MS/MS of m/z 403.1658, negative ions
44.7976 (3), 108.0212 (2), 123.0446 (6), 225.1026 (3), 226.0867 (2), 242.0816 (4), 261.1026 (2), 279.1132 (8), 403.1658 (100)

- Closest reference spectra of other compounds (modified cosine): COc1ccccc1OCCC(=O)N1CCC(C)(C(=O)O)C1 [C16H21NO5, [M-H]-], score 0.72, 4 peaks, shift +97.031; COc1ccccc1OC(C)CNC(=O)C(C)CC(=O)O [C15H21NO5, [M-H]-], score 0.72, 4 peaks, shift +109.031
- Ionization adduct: [M-H]-
- Suggest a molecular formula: C24H24N2O4
- What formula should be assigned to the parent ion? C24H23N2O4-
- Can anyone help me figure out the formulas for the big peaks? 279.1132 C17H15N2O2-; 123.0446 C7H7O2-
- Which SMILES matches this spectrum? COc1ccc(OC(C)C(=O)Nc2ccccc2C(=O)NCc2ccccc2)cc1
- MS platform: Orbitrap ID-X
- CE: NCE 20
